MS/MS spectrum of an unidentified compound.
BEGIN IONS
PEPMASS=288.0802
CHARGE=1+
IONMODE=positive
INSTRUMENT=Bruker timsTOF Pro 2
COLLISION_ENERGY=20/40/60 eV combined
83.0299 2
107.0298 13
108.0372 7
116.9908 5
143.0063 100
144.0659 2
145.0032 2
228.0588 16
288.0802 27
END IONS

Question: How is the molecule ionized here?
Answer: [M+H]+
Question: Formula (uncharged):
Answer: C13H15ClFNO3
Question: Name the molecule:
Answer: methyl 4-[(3-chloro-2-fluorophenyl)methyl]morpholine-2-carboxylate
Question: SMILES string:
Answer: COC(=O)C1CN(Cc2cccc(Cl)c2F)CCO1
